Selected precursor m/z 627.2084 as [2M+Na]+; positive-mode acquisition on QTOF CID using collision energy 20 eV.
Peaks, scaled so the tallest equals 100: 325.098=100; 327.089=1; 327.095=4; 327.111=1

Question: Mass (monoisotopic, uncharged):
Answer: 302.1089
Question: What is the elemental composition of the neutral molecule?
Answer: C16H18N2O2S
Question: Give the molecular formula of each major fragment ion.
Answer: 325.098 C16H18N2NaO2S+
